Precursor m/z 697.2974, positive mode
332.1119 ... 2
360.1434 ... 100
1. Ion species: [2M+Na]+
2. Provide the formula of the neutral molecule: C18H19N5O2
3. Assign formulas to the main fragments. 360.1434 C18H19N5NaO2+
4. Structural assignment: CCOc1nc(C)ccc1C(=O)NCc1cccnc1-n1cccn1
5. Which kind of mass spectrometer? Bruker timsTOF Pro 2
6. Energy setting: 40 eV
7. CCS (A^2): 263.5
